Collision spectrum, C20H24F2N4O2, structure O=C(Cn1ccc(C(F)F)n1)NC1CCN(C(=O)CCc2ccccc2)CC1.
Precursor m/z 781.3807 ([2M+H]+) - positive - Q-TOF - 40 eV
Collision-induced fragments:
259.137 7 C11H17F2N4O+
351.188 4
391.194 100 C20H25F2N4O2+
Ion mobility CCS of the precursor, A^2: 284.2
